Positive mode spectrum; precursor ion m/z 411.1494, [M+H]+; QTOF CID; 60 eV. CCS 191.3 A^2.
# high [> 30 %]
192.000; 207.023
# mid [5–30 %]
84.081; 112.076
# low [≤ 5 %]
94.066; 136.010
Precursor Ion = C21H23N4O3S+
Fragments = 192.000 C8H4N2O2S+; 112.076 C6H10NO+; 84.081 C5H10N+
Formula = C21H22N4O3S
Groups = amide; methoxy; urea; benzene ring; piperidine; thiazole
Smiles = c12cccc(OC)c1nc(NC(=O)N1CCC(C(=O)Nc3ccccc3)CC1)s2
Name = N1-(4-methoxy-1,3-benzothiazol-2-yl)-N4-phenylpiperidine-1,4-dicarboxamide
